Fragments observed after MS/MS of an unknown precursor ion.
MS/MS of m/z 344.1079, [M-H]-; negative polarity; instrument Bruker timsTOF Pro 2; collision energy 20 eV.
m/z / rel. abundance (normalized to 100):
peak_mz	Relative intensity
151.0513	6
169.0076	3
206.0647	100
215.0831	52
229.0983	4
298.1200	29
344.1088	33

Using [M-H]-, the arithmetic 344.1079 + 1.0073 gives 345.1152 Da for M.
Of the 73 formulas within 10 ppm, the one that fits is C17H19N3O3S (+1.3 ppm, RDBE 10).
Annotated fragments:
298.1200 C16H16N3O3-, loss of CH2S
229.0983 C13H13N2O2-, loss of C4H5NOS
215.0831 C12H11N2O2-, loss of C5H7NOS
206.0647 C11H12NOS-, loss of C6H6N2O2
151.0513 C7H7N2O2-, loss of C10H11NOS
Suggested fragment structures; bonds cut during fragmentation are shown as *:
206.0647 *SCC(*)C(=O)Nc1cccc(C)c1C
Result: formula C17H19N3O3S, SMILES c1(C)cccc(NC(=O)C2CSCN2C(=O)c2cc(C)no2)c1C
Spatial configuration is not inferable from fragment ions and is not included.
